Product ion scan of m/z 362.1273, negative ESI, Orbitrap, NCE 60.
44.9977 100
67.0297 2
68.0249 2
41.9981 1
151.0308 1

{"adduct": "[M+HCOO]-", "formula": "C15H16FN5O2", "groups": "alcohol; benzene ring; piperidine; aryl fluoride", "smiles": "OC1(Cn2ccnn2)CCN(c2nc3c(F)cccc3o2)CC1"}
